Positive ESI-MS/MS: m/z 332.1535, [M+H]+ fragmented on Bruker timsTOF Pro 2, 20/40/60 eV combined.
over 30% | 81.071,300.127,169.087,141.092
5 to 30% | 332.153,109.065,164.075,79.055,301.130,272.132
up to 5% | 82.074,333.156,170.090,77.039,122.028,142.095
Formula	C15H25NO5S
Smiles	COC(=O)C1CCC(C(=O)N2CCC(C)S(=O)(=O)CC2)CC1
